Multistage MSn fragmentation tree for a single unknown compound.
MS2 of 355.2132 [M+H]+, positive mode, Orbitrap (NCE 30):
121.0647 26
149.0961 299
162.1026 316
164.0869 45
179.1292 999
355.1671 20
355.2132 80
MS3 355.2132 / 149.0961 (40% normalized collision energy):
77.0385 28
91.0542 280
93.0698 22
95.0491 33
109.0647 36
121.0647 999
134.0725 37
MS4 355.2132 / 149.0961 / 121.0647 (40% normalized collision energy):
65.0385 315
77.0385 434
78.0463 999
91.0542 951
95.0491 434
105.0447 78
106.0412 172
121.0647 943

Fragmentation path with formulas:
C20H27N4O2+, minus C10H14N4O gives C10H13O+, minus C2H4 gives C8H9O+
Formula	C20H26N4O2
Smiles	CCC(C(=O)NC1CCCN(c2cccnn2)C1)c1ccc(OC)cc1
